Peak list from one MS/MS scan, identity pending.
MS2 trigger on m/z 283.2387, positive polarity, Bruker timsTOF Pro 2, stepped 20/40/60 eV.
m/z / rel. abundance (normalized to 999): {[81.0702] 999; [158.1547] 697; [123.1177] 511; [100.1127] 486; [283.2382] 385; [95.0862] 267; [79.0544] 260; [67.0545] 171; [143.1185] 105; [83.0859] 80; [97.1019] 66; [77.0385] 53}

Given [M+H]+, one obtains M = 283.2387 - 1.0073 = 282.2314 Da.
Considering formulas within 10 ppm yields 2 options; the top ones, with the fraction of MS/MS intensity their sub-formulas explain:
C16H30N2O2 +2.5 ppm, 99%
C9H27FN8O +7.9 ppm, 32%
Fragment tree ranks C16H30N2O2 first (+2.5 ppm, RDBE 3).
Peak-by-peak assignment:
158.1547 C9H20NO+, loss of C7H11NO
123.1177 C9H15+, loss of C7H16N2O2
100.1127 C6H14N+, loss of C10H17NO2
95.0862 C7H11+, loss of C9H20N2O2
81.0702 C6H9+, loss of C10H22N2O2
Everything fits 1-cyclohexyl-3-{[1-(4-hydroxybutan-2-yl)cyclobutyl]methyl}urea, C16H30N2O2, SMILES CC(CCO)C1(CNC(=O)NC2CCCCC2)CCC1.
